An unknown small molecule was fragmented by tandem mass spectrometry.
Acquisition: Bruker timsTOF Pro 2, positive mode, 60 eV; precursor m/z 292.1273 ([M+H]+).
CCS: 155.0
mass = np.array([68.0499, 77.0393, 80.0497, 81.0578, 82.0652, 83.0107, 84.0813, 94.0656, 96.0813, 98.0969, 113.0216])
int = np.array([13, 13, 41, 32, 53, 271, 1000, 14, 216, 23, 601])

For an [M+H]+ ion, the uncharged species has mass 292.1273 - 1.0073 = 291.1200 Da.
22 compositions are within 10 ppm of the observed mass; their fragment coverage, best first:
C12H16F3N3O2 +1.9 ppm, 100%
C10H13N9O2 +2.8 ppm, 100%
C14H17N3O4 -6.5 ppm, 100%
C9H17N5O6 +7.4 ppm, 100%
Candidates C12H16F3N3O2 and C10H13N9O2 share identical fragment coverage; final call C12H16F3N3O2 (+1.9 ppm, RDBE 5).
Here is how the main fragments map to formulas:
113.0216 C3H4F3O+, loss of C9H13N3O
96.0813 C6H10N+, loss of C6H7F3N2O2
84.0813 C5H10N+, loss of C7H7F3N2O2; tetrahydropyridinium (piperidine type)
83.0107 C2H2F3+, loss of C10H15N3O2
82.0652 C5H8N+, loss of C7H9F3N2O2
81.0578 C5H7N+, loss of C7H10F3N2O2
80.0497 C5H6N+, loss of C7H11F3N2O2
Substructures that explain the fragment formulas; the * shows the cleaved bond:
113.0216 *COCC(F)(F)F
84.0813 *C1CCCN(*)C1
83.0107 *CC(F)(F)F
82.0652 *C1CCCN(*)C1
Assigned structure O=C(COCC(F)(F)F)N1CCCC(n2cccn2)C1; molecular formula C12H16F3N3O2.
Stereochemistry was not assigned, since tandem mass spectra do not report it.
